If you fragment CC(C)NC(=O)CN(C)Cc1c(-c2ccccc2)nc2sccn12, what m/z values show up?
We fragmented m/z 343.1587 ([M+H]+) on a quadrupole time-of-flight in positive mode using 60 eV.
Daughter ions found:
m/e: 186.038 201.049 128.050 213.049 72.081 115.054 174.037 103.054 142.053 91.054 188.033 173.030 154.066 157.076 169.076 172.022
norm. int.: 1.000 0.445 0.359 0.339 0.167 0.151 0.092 0.092 0.077 0.070 0.055 0.053 0.052 0.048 0.047 0.046
assignment: - [C11H9N2S+] - [C12H9N2S+] [C4H10N+] - - - - - - - - - - -
CCS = 186.4
